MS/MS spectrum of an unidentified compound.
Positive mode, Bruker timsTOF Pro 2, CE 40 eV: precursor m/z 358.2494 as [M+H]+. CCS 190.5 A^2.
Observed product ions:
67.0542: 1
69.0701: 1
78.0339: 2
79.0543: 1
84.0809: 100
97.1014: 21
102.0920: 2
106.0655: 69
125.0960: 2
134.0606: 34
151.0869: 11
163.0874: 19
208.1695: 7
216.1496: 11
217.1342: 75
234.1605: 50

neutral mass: 357.2416
precursor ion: C21H32N3O2+
fragments: 234.1605 C13H20N3O+; 217.1342 C13H17N2O+; 134.0606 C8H8NO+; 106.0655 C7H8N+; 84.0809 C5H10N+
diagnostic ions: 84.0809 = tetrahydropyridinium (piperidine type)
formula: C21H31N3O2
rdbe: 8
groups: amide, pyridine, piperidine
smiles: CCc1cccnc1C(=O)N1CCCC(NC(=O)CC2CCCCC2)C1
